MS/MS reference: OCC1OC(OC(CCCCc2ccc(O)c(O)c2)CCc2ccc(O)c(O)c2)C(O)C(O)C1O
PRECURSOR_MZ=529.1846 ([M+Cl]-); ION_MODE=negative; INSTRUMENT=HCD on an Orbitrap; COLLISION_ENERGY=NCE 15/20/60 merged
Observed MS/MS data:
- tall (above 30% of base peak): 313.1425 / 331.1528 / 493.2057 [C25H33O10-]
- medium (5-30%): 59.0134 [C2H3O2-] / 71.0134 [C3H3O2-] / 101.0240 [C4H5O3-] / 108.0212 [C6H4O2-] / 122.0368 [C7H6O2-] / 137.0602 [C8H9O2-] / 191.1071 [C12H15O2-] / 193.0862 [C11H13O3-]
- short (below 5%): 85.0290 [C4H5O2-] / 89.0239 [C3H5O3-] / 109.0289 [C6H5O2-] / 135.0448 [C8H7O2-] / 303.1584 [C18H23O4-]
